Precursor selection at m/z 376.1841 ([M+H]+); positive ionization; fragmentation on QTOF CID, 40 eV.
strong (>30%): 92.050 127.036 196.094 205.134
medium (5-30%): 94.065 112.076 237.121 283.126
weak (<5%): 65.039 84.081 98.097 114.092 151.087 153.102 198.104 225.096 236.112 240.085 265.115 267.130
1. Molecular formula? C20H23F2N3O2
2. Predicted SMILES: C1CCN(Cc2ccc(F)cc2F)C(=O)C1N(CCO)Cc1cccnc1
